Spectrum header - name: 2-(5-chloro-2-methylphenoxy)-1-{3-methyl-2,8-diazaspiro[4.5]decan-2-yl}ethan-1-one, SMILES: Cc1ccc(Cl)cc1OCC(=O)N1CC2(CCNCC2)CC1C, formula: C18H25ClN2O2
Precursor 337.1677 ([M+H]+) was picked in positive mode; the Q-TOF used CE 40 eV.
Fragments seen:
# +++, > 30 %
82.0657 / 96.0811 / 109.0916 / 124.1121 / 138.1279 / 140.1072 / 153.1389 / 155.0264
